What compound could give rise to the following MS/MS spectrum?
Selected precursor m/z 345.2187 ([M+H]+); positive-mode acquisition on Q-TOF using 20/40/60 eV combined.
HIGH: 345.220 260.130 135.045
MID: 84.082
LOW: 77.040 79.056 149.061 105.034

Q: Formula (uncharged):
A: C20H28N2O3
Q: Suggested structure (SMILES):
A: O=C(CCc1cccc2c1OCO2)N1CCCC1CN1CCCCC1
Q: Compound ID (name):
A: 3-(1,3-dioxaindan-4-yl)-1-{2-[(piperidin-1-yl)methyl]pyrrolidin-1-yl}propan-1-one
